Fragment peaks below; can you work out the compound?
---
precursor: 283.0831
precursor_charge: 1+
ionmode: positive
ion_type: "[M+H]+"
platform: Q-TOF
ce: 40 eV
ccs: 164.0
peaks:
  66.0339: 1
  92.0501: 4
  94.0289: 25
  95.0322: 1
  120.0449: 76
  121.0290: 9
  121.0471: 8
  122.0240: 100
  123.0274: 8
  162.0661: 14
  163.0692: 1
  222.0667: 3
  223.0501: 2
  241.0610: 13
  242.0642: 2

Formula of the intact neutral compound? C14H10N4O3
Assigned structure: c1(C(=O)Nc2ccc(-c3nnco3)cc2)cccnc1O
